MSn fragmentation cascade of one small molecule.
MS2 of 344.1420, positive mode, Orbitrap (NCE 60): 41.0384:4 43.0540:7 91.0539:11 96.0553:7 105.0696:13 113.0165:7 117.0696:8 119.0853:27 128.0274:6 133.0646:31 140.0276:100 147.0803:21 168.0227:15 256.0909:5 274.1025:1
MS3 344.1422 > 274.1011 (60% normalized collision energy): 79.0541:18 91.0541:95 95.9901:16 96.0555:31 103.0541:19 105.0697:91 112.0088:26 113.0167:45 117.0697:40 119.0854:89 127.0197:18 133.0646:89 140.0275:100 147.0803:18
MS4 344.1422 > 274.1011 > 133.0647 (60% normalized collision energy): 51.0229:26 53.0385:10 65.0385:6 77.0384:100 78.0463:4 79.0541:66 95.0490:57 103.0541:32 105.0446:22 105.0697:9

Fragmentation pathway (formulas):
C18H22N3O2S+ -(C4H6O)-> C14H16N3OS+ -(C5H7N3S)-> C9H9O+
Which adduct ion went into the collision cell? [M+H]+
Molecular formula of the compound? C18H21N3O2S
Inferred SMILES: Cc1ccc(C(=O)CSc2ccc(NC(=O)C(C)C)nn2)c(C)c1
